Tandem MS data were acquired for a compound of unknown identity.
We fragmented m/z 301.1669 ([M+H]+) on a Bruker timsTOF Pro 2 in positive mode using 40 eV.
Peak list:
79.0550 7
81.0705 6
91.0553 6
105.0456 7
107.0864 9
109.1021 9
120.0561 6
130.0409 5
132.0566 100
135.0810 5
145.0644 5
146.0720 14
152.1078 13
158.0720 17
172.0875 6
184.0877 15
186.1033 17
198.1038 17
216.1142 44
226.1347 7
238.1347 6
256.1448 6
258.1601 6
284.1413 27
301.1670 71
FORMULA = C16H20N4O2
GROUPS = amide, aniline nitrogen, nitrile, pyridine, piperidine
SMILES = N#Cc1cc(N2CCC(C3OCCC3C(N)=O)CC2)ccn1
